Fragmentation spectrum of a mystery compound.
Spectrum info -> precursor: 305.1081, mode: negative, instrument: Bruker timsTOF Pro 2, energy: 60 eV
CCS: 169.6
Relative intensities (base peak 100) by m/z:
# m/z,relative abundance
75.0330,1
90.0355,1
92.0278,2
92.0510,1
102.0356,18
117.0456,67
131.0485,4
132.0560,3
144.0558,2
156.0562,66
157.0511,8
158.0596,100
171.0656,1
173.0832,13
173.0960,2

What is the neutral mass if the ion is [M-H]-? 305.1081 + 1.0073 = 306.1154 Da.
formula_candidates=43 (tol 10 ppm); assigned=C14H18N4O2S; error=+1.1 ppm; rdbe=8
Major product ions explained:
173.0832 C9H9N4-, loss of C5H8O2S
157.0511 C8H5N4-, loss of C6H12O2S
156.0562 C9H6N3-, loss of C5H11NO2S
Confirmed: Cn1cnnc1-c1ccccc1NS(=O)(=O)CC1CCC1 (C14H18N4O2S).
